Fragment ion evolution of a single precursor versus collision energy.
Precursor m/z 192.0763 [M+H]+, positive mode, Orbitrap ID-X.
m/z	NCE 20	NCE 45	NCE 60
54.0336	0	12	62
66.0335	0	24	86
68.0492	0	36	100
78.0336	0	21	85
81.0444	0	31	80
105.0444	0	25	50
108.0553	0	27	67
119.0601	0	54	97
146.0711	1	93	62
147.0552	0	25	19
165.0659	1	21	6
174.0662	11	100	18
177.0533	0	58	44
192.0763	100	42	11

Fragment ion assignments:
177.0533 C8H7N3O2+, 174.0662 C9H8N3O+, 146.0711 C8H8N3+
Which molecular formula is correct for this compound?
C9H9N3O2
Canonical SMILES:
Cc1cc2ncc(C(=O)O)c(C)n2n1
What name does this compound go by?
2,7-dimethylpyrazolo[1,5-a]pyrimidine-6-carboxylic acid
